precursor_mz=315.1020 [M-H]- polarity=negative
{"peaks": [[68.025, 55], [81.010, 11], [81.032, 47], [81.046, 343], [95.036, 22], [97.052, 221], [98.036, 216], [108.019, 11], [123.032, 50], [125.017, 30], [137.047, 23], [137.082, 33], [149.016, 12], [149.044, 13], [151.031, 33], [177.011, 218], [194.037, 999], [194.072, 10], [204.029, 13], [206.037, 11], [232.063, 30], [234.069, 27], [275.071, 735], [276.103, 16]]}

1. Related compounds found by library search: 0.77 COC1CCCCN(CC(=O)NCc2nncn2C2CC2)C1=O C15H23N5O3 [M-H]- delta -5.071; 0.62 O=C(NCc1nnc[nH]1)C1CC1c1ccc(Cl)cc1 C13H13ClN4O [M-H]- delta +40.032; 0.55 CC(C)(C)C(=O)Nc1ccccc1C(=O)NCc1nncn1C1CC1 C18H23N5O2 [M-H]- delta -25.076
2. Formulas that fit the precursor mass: C16H17ClN4O (+0.6 ppm), C13H26ClFOS2 (-1.5 ppm), C13H17F5O3 (-1.6 ppm), C15H21ClO5 (+4.8 ppm), C8H18ClFN6O4 (+9.7 ppm); 63 CHNOPSFCl formulas within 10 ppm
3. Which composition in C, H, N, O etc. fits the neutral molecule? C16H17ClN4O
4. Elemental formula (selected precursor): C16H16ClN4O-
5. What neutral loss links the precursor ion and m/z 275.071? C3H4
6. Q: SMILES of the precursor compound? O=C(NCc1nncn1C1CC1)C1CC1c1cccc(Cl)c1
7. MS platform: Bruker timsTOF Pro 2
8. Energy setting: 40 eV
9. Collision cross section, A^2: 179.7
